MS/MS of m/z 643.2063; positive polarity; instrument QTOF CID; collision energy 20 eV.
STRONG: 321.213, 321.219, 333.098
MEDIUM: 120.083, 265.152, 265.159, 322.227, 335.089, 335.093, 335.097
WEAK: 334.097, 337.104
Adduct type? [2M+Na]+
Formula: C15H19ClN2O3
What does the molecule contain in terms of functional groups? carboxylic acid; amide; aniline nitrogen; benzene ring; piperazine; aryl chloride
Any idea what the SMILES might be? O=C(O)CCCC(=O)N1CCN(c2ccccc2Cl)CC1
